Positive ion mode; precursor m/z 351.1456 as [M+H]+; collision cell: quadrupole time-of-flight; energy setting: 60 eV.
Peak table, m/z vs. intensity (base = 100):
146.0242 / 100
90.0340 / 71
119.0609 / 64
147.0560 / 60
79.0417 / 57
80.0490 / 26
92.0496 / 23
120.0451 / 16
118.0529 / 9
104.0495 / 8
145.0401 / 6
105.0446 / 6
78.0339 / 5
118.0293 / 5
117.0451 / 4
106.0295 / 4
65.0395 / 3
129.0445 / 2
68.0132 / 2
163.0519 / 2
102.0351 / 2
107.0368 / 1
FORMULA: C19H18N4O3
GROUPS: amide, benzene ring, pyridine
SMILES: CCCNC(=O)c1ccccc1NC(=O)c1cc(-c2ccncc2)on1
NAME: N-[2-(propylcarbamoyl)phenyl]-5-(pyridin-4-yl)-1,2-oxazole-3-carboxamide
